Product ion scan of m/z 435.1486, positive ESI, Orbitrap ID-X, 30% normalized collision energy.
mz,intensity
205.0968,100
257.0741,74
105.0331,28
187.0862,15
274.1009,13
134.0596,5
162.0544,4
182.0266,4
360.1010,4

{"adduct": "[M+H]+", "formula": "C23H22N4O3S", "smiles": "O=C(CNC(=O)c1ccccc1)NCCSc1ccc(C(=O)Nc2ccccc2)cn1", "name": "N-PHENYL-6-({2-[2-(PHENYLFORMAMIDO)ACETAMIDO]ETHYL}SULFANYL)PYRIDINE-3-CARBOXAMIDE"}
